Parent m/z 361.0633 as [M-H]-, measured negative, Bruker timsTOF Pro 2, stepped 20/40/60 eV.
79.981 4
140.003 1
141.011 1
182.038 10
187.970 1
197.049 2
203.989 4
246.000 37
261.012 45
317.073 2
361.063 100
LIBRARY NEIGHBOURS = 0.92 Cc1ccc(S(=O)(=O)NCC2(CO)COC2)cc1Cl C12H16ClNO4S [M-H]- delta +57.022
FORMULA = C14H19ClN2O5S
FRAGMENTS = 261.012 C9H10ClN2O3S-; 246.000 C9H9ClNO3S-; 203.989 C7H7ClNO2S-; 182.038 C9H9ClNO-; 79.981 H2NO2S-
SMILES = CCCC(NS(=O)(=O)c1cc(C(=O)NC)cc(Cl)c1C)C(=O)O
NAME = 2-[3-chloro-2-methyl-5-(methylcarbamoyl)benzenesulfonamido]pentanoic acid
